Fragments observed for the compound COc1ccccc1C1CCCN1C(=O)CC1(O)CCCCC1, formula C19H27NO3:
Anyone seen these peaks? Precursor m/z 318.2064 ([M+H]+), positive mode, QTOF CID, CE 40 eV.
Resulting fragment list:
mzs = [70.0654, 81.0703, 91.0546, 95.0859, 105.0700, 107.0493, 119.0494, 121.0651, 129.0698, 133.0650, 146.0729, 161.0967, 176.1072, 178.1234, 192.1389, 204.1025]
intensities = [277, 48, 180, 172, 48, 60, 94, 233, 45, 39, 138, 1000, 52, 128, 39, 98]
Collision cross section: 175.5
